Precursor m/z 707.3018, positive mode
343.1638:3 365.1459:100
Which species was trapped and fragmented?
[2M+Na]+
Molecular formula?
C17H21F3N2O2
Instrument:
Bruker timsTOF Pro 2
CE:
40 eV
Collision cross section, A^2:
256.0
